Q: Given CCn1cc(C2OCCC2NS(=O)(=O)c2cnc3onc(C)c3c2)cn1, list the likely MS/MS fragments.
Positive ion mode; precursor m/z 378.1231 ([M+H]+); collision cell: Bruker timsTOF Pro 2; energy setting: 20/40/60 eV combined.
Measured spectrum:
84.0451 14
95.0246 4
97.0772 13
109.0769 4
123.0560 11
133.0404 11
134.0477 8
150.1033 5
178.0979 7
181.1217 11
282.0562 19
378.1237 100
Ion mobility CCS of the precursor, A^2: 189.6
